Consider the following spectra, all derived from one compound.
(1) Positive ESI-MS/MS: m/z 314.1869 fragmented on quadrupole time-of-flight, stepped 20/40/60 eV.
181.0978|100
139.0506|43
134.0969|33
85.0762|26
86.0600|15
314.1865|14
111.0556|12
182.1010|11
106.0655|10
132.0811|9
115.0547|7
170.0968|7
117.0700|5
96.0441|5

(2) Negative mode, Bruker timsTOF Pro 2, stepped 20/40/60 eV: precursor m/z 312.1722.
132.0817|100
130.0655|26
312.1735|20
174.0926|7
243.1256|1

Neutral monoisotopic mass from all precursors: 313.1796 from 314.1869 as [M+H]+; 313.1795 from 312.1722 as [M-H]-.
- Provide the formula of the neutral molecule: C18H23N3O2
- Assign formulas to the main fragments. from the [M-H]- precursor, 174.0926 C11H12NO-; 132.0817 C9H10N-; 130.0655 C9H8N-
- Putative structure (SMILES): CCCc1noc(CCCC(=O)Nc2ccc3c(c2)CCC3)n1
